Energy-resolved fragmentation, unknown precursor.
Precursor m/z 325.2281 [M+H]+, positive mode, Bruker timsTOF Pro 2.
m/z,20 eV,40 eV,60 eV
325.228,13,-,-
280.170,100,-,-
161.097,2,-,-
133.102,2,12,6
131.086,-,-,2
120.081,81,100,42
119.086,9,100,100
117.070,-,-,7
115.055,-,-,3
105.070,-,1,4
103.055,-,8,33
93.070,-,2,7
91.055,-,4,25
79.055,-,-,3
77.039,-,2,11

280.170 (C19H22NO+) is most intense at low collision energy but is overtaken by 119.086 (C9H11+) at high collision energy.
Fragments: 280.170 C19H22NO+, 133.102 C10H13+, 120.081 C8H10N+, 119.086 C9H11+, 103.055 C8H7+, 91.055 C7H7+, 77.039 C6H5+
Formula: C21H28N2O
Smiles: Cc1ccc(CCC(=O)NCC(c2ccccc2)N(C)C)c(C)c1
